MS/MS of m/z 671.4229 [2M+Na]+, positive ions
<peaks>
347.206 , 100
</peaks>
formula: C16H28N4O3
instrument: Bruker timsTOF Pro 2
collision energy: stepped 20/40/60 eV
ccs: 250.1
